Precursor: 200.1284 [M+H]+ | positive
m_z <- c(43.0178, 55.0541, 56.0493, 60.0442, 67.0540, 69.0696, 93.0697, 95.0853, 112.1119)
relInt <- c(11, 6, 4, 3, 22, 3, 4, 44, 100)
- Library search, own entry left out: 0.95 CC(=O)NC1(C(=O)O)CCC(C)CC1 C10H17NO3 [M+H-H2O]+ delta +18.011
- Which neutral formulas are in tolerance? C10H17NO3 (+1.4 ppm)
- State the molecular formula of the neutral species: C10H17NO3
- Report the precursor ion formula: C10H18NO3+
- Present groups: carboxylic acid, amide
- Compound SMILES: C1(NC(C)=O)(C(=O)O)CCCCCC1
- Structure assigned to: 1-acetamidocycloheptane-1-carboxylic acid
- Which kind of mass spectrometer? Orbitrap ID-X
- CE: NCE 60%
